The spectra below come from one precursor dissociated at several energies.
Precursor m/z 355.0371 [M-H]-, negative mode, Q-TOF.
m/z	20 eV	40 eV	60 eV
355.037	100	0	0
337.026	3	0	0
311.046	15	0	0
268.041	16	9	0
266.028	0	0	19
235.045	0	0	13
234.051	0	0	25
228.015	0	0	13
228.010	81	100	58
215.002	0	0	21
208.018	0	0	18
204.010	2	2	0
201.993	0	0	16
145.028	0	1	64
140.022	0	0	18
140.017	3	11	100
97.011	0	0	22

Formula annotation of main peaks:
311.046 C14H10F3N2OS-; 228.010 C10H5F3NS-; 145.028 C7H4F3-
What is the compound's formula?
C15H11F3N2O3S
Molecular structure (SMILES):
O=C(NC1(C(=O)O)CC1)c1csc(-c2cccc(C(F)(F)F)c2)n1
